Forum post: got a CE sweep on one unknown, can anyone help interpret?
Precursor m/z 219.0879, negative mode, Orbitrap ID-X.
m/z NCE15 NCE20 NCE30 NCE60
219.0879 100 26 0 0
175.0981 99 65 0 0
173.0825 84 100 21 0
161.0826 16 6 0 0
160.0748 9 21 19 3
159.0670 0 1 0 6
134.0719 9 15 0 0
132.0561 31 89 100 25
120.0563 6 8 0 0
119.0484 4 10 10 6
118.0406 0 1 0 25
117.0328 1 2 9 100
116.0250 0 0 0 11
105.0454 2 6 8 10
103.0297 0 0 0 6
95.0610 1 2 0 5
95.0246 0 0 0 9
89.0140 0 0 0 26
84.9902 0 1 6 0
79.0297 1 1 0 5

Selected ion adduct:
[M-H]-
Q: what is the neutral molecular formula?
C10H12N4O2
Predicted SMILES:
Cc1nn(C)cc1-c1ccn(CC(=O)O)n1
